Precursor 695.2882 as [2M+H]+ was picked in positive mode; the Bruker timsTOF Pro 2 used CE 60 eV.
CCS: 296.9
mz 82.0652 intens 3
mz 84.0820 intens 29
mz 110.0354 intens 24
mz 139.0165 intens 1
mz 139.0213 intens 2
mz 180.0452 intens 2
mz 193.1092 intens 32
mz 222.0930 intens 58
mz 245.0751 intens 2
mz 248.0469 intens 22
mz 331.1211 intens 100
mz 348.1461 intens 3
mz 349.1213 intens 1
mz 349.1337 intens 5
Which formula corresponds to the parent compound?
C16H18FN5O3
Determine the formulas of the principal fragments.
222.0930 C12H13FNO2+; 110.0354 C4H4N3O+; 84.0820 C5H10N+
SMILES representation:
NC(=O)c1ncn(C2CCN(C(=O)c3c(O)cccc3F)CC2)c1N
What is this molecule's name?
5-amino-1-[1-(2-fluoro-6-hydroxybenzoyl)piperidin-4-yl]-1H-imidazole-4-carboxamide
